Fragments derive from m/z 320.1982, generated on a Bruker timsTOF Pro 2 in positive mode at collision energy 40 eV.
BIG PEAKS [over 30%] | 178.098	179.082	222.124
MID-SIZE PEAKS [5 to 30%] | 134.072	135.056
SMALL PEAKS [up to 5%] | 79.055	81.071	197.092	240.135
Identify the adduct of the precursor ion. [M+H]+
Which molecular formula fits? C17H25N3O3
Compound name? rac-5-[(5R,7S)-5,7-dimethyl-1H,4H,5H,7H-pyrano[3,4-c]pyrazole-3-carbonyl]-8-oxa-5-azaspiro[3.6]decane
Resolved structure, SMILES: CC1Cc2c(C(=O)N3CCOCCC34CCC4)n[nH]c2C(C)O1
